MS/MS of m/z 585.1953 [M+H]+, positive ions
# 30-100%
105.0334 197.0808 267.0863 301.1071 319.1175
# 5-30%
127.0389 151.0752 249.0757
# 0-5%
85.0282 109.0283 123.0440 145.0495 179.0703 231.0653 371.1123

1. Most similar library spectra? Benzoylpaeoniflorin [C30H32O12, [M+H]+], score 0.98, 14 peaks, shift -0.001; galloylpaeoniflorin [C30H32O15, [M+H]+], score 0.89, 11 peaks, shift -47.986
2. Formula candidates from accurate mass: C24H37ClO14 (+1.4 ppm), C30H32O12 (-2.3 ppm), C15H32F3N10O7PS (+2.5 ppm), C31H27F2N6O2P (-3.6 ppm); 373 CHNOPSFCl formulas within 5 ppm
3. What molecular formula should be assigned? C30H32O12
4. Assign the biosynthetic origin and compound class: Terpenoids > Monoterpenoids
5. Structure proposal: CC12CC(O)C3CC1(OC1OC(COC(=O)c4ccccc4)C(O)C(O)C1O)C3(COC(=O)c1ccccc1)C(=O)O2
6. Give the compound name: Benzoylalbiflorin
7. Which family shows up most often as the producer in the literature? Paeoniaceae
8. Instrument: Orbitrap ID-X
9. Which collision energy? 15% (normalized)
